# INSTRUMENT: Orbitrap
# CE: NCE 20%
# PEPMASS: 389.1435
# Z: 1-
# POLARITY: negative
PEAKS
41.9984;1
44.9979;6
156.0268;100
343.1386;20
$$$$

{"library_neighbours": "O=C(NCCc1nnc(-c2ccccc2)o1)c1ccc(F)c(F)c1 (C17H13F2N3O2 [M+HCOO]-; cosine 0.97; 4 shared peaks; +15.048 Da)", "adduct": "[M+HCOO]-", "neutral_mass": "344.1449", "candidate_formulas": "C18H18F2N4O (+1.2 ppm), C18H26F2S2 (+2.6 ppm), C16H23F2N2O2P (-3.6 ppm), C8H19F3N10S (-4.1 ppm), C21H17FN4 (+4.6 ppm); 32 CHNOPSFCl formulas within 5 ppm", "formula": "C18H18F2N4O", "fragments": "343.1386 C18H17F2N4O-, 156.0268 C7H4F2NO-", "groups": "amide; benzene ring; pyridine; imidazole; aryl fluoride", "name": "3,5-DIFLUORO-N-(2-{3-PROPYL-3H-IMIDAZO[4,5-B]PYRIDIN-2-YL}ETHYL)BENZAMIDE", "smiles": "CCCn1c(CCNC(=O)c2cc(F)cc(F)c2)nc2cccnc21"}
